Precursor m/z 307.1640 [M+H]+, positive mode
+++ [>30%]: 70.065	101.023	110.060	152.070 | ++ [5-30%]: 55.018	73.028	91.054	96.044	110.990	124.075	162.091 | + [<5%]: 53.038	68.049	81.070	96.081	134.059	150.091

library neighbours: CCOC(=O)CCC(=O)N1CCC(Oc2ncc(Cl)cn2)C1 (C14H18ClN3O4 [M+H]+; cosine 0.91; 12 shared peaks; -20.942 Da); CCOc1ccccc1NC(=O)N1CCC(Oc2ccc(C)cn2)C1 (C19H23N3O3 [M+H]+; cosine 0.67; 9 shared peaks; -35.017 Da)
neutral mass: 306.1580
candidate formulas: C9H19FN8O3 (+1.0 ppm), C16H25ClF2O (+1.7 ppm), C7H21F3N8S (+1.7 ppm), C14H21F3N2O2 (+4.0 ppm), C16H22N2O4 (-4.0 ppm); 12 CHNOPSFCl formulas within 5 ppm
formula: C16H22N2O4
smiles: O(c1ccc(C)cn1)C1CCN(C(=O)CCC(=O)OCC)C1
instrument: Orbitrap ID-X
collision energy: NCE 60
